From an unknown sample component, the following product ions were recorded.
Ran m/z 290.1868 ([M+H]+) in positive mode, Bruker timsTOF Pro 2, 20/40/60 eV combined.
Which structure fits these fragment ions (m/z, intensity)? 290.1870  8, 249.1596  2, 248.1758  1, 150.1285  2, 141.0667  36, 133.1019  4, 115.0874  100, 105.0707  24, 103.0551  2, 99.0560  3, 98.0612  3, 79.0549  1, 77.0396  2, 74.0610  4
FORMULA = C16H23N3O2
SMILES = CC(=O)NC1CN(C(=O)NCC(C)c2cccc(C)c2)C1
NAME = 3-acetamido-N-[2-(3-methylphenyl)propyl]azetidine-1-carboxamide
